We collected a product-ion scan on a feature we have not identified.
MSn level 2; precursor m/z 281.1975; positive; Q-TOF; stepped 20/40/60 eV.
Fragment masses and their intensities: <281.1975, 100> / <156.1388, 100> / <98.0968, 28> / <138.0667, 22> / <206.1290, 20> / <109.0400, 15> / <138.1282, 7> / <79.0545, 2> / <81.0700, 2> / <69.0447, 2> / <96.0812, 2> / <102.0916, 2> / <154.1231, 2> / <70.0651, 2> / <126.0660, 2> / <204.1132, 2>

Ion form [M+H]+; neutral M computed as 281.1975 - 1.0073 = 280.1902.
Note: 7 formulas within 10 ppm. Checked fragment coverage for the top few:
C14H24N4O2 +1.1 ppm, 99%
C9H25ClN8 +4.1 ppm, 81%
C12H29N2O3P -4.8 ppm, 84%
C12H23F3N4 +9.8 ppm, 92%
Note: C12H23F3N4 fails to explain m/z 109.0400, but C14H24N4O2 accounts for it as C5H5N2O+.
Given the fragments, C14H24N4O2 is the most plausible formula (+1.1 ppm; RDBE 5).
Explaining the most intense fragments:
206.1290 C11H16N3O+, loss of C3H9NO
156.1388 C9H18NO+, loss of C5H7N3O
138.1282 C9H16N+, loss of C5H9N3O2
138.0667 C6H8N3O+, loss of C8H17NO
109.0400 C5H5N2O+, loss of C9H20N2O
98.0968 C6H12N+, loss of C8H13N3O2
Pretty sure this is COc1ccnc(NCC2CCN(CC(C)O)CC2)n1 - formula checks out as C14H24N4O2.
